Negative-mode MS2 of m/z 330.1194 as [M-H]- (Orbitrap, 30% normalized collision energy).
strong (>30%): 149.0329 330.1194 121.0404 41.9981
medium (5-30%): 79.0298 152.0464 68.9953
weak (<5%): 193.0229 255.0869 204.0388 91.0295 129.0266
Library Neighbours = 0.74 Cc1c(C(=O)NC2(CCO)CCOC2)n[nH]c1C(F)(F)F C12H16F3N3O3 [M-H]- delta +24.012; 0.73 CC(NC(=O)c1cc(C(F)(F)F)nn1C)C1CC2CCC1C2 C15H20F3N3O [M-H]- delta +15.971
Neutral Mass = 331.1256
Formula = C13H16F3N5O2
Fragments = 149.0329 C5H4F3N2-, 121.0404 C6H5N2O-, 41.9981 CNO-
Smiles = COC(C(=O)NCc1cc(C(F)(F)F)nn1C)c1cnn(C)c1
